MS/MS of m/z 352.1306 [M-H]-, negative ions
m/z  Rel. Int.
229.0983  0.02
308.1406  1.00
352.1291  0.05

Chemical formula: C19H19N3O4
Fragment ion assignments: 308.1406 C18H18N3O2-
Losses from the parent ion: CO2 (carbon dioxide) to 308.1406
What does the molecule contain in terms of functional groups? carboxylic acid; amide; benzene ring; pyridine
In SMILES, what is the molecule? C(=O)(NCc1cccc(NC(=O)c2ccncc2)c1)C1(C(=O)O)CCC1
State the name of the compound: 1-({[3-(pyridine-4-amido)phenyl]methyl}carbamoyl)cyclobutane-1-carboxylic acid
MS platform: Bruker timsTOF Pro 2
Which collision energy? 20 eV
CCS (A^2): 182.2
